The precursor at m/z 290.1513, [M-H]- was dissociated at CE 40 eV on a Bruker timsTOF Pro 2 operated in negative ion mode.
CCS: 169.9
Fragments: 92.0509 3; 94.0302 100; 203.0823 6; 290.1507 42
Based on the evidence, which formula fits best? C15H21N3O3. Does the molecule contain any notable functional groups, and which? amide; alcohol; tertiary amine; pyridine; pyrrolidine. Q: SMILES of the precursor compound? O=C(NC1CCCC1N1CCC(O)C1)c1cncc(O)c1.
